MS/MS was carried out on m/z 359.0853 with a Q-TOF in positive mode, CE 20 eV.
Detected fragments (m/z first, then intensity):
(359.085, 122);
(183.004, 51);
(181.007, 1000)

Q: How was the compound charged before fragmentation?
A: [M+H]+
Q: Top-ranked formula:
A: C21H14N2O2S
Q: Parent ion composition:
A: C21H15N2O2S+
Q: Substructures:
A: imide; benzene ring; thiazole
Q: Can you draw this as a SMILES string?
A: C1(=O)C2C3c4ccccc4C(c4ccccc43)C2C(=O)N1c1nccs1
